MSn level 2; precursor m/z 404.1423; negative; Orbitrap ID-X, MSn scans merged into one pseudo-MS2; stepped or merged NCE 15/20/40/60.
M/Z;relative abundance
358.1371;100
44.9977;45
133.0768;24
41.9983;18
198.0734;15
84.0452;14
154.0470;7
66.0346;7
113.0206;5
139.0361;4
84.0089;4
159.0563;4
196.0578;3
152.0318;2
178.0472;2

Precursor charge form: [M+HCOO]-
exact_mass_neutral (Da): 359.1445
Formulas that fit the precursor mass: C13H21N5O7 (0.0 ppm), C19H19F2N3O2 (-1.2 ppm), C10H21F3N7O2P (-1.5 ppm), C11H21ClF3N7O (-2.0 ppm), C15H31Cl2NO2S (-3.2 ppm); 38 CHNOPSFCl formulas within 5 ppm
What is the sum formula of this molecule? C19H19F2N3O2
Main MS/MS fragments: 358.1371 C19H18F2N3O2-, 133.0768 C8H9N2-, 41.9983 CNO-
Which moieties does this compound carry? alcohol, urea, benzene ring, pyridine, pyrrolidine, aryl fluoride
Connectivity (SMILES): O=C(Nc1ccc2c(n1)CCC2)N1CC(O)CC1c1ccc(F)c(F)c1
